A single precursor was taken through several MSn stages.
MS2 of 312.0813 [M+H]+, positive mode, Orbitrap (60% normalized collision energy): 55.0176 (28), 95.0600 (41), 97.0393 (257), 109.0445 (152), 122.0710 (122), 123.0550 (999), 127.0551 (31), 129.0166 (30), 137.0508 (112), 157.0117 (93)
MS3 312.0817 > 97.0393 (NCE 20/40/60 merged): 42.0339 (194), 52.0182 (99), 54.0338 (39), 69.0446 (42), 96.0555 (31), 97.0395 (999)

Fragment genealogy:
C13H15FN3O3S+ -(C9H10FNO2S)-> C4H5N2O+
- Which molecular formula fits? C13H14FN3O3S
- Elucidated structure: Cc1cc(S(=O)(=O)NCCn2ncccc2=O)ccc1F
